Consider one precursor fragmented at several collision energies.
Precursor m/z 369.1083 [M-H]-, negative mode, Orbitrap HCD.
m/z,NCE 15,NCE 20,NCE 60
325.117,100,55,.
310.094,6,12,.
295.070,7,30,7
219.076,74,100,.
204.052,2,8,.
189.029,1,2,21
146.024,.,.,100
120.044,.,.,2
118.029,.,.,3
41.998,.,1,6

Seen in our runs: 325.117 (C18H17N2O4-) tops the low-energy scan, 146.024 (C8H4NO2-) tops the high-energy scan.
From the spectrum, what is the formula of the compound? C19H18N2O6
Output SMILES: c1cc(C(NC(=O)c2cc3c(OC)ccc(OC)c3[nH]2)C(=O)O)ccc1O
